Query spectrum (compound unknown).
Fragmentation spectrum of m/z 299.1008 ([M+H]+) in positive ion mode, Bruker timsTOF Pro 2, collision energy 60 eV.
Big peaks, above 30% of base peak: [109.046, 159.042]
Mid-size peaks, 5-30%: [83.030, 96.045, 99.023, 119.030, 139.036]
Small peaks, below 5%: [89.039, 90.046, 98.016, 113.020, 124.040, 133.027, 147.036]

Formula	C14H13F3N2O2
Smiles	CCc1nc(C(=O)NCc2cccc(C(F)(F)F)c2)co1
